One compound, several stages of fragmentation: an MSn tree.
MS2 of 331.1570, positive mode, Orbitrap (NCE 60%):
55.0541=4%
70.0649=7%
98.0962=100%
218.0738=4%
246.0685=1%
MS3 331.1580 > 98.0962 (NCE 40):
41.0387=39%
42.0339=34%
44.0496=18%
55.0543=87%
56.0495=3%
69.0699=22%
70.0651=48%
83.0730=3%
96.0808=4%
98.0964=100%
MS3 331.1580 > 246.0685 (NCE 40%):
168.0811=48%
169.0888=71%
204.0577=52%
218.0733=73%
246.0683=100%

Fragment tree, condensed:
C19H24ClN2O+ -(C13H12ClNO)-> C6H12N+
C19H24ClN2O+ -(C5H11N)-> C14H13ClNO+
{"adduct": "[M+H]+", "formula": "C19H23ClN2O", "class": "Pyrroles / Substituted pyrroles", "smiles": "Cc1cc(C(=O)CN2CCCCC2)c(C)n1-c1ccc(Cl)cc1"}
